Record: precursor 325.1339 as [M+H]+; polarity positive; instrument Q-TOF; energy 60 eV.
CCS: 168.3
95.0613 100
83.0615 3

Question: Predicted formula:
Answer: C14H20N4O3S
Question: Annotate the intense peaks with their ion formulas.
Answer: 95.0613 C5H7N2+
Question: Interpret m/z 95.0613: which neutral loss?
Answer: C9H14N2O3S
Question: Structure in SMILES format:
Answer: CN(Cc1nccn1C)S(=O)(=O)N1CCCC1c1ccco1
